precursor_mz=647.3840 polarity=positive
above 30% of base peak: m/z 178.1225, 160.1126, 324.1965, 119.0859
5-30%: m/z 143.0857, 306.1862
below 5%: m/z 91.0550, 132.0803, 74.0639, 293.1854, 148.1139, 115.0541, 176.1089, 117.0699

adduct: [2M+H]+
formula: C21H25NO2
diagnostic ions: 91.0550 = benzyl/tropylium
rdbe: 10
name: 2-(2,5-dimethylphenyl)-1-[3-(hydroxymethyl)-3-phenylpyrrolidin-1-yl]ethan-1-one
smiles: Cc1ccc(C)c(CC(=O)N2CCC(CO)(c3ccccc3)C2)c1
instrument: Bruker timsTOF Pro 2
collision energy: 60 eV
ccs: 258.9
